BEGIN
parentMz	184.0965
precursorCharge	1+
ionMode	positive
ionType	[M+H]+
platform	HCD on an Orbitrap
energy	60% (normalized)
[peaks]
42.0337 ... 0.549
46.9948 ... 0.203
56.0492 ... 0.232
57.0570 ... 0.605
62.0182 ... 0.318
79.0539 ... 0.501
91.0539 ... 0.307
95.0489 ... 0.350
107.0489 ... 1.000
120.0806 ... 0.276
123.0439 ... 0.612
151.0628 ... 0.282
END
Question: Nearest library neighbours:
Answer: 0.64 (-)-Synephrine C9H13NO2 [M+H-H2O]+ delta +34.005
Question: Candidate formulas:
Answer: C7H15F2NS (-0.6 ppm), C9H13NO3 (-1.7 ppm), C4H14ClN5O (+2.9 ppm)
Question: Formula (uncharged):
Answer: C9H13NO3
Question: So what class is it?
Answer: Benzenoids / Phenols
Question: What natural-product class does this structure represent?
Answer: Alkaloids / Tyrosine alkaloids
Question: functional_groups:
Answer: phenol; alcohol; secondary amine; benzene ring
Question: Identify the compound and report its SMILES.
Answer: CNCC(O)c1ccc(O)c(O)c1
Question: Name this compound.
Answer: DL-Adrenaline
Question: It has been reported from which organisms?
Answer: Vicia faba, Homo sapiens, Hemidesmus indicus
